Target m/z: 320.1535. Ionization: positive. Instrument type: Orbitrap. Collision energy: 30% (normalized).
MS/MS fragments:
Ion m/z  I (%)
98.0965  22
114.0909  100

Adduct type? [M+H]+. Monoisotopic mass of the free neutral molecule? 319.1467. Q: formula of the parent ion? C15H22N5OS+. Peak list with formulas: 114.0909 C6H12NO+, 98.0965 C6H12N+. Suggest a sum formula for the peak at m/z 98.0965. C6H12N+. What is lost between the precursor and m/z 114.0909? C9H10N4S. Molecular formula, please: C15H21N5OS. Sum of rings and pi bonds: 8. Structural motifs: tertiary amine; thioether; benzene ring; morpholine. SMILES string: Cc1ccc(-c2nnc(SCCN3CCOCC3)n2N)cc1.
